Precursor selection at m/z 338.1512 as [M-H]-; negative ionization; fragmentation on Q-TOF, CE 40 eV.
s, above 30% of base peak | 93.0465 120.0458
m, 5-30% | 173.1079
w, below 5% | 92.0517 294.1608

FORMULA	C19H21N3O3
SMILES	O=C(O)c1ccc(C(=O)NCC2CCN(c3ccncc3)CC2)cc1
